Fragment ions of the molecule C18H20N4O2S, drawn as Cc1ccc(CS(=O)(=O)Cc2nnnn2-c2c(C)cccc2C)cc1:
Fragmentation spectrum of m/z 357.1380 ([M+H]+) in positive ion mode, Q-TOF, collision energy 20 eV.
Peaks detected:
Tall, > 30 % at m/z 105.0702.
Medium, 5–30 % at m/z 159.0921 160.0999 265.1707 292.1684 357.1374.
Short, ≤ 5 % at m/z 145.0888 249.1385 263.1541.
